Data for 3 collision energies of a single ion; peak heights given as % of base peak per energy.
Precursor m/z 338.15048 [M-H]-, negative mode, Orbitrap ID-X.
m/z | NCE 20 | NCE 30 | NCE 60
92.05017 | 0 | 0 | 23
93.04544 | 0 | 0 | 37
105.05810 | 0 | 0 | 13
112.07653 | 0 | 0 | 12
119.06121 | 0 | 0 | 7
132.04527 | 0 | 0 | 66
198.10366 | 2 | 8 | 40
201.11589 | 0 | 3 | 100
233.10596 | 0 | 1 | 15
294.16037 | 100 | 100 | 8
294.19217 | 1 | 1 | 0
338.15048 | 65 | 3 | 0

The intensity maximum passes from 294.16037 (C18H20N3O-) at low energy to 201.11589 (C13H15NO-) at high energy.
Fragments: 294.16037 C18H20N3O-, 201.11589 C13H15NO-, 198.10366 C12H12N3-, 132.04527 C8H6NO-, 112.07653 C6H10NO-, 105.05810 C7H7N-, 93.04544 C5H5N2-, 92.05017 C6H6N-
Formula: C19H21N3O3
Smiles: O=C(Nc1cccc(CNc2cccc(C(=O)O)n2)c1)C1CCCC1
